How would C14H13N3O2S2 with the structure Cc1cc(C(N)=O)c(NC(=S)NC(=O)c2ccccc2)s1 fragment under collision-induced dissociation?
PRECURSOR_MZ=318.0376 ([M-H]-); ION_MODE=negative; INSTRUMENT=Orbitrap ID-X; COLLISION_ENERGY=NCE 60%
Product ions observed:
strong (>30%): 57.9751
medium (5-30%): 41.9980 120.0448 121.0401 137.0172 145.0400
weak (<5%): 112.0221 138.0012
